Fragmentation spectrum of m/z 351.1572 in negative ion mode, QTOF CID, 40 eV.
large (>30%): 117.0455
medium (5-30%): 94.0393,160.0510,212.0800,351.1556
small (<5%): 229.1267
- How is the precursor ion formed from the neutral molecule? [M-H]-
- Deduce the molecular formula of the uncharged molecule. C18H20N6O2
- Which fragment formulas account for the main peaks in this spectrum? 160.0510 C8H6N3O-; 117.0455 C7H5N2-; 94.0393 C4H4N3-
- Deduced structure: COC1CC(CNC(=O)c2ccc3cc[nH]c3n2)N(c2ccncn2)C1
